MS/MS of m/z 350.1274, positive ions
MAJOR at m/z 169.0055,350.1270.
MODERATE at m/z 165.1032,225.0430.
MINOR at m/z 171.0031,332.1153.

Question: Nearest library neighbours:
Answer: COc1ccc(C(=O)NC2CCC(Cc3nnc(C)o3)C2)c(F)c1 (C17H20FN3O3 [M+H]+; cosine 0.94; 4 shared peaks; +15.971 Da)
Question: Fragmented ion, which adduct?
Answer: [M+H]+
Question: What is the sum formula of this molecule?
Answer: C17H20ClN3O3
Question: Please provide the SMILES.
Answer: COc1cccc(Cl)c1C(=O)NC1CCC(Cc2nnc(C)o2)C1
Question: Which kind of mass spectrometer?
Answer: Bruker timsTOF Pro 2
Question: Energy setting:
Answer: 20 eV
Question: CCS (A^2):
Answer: 174.8
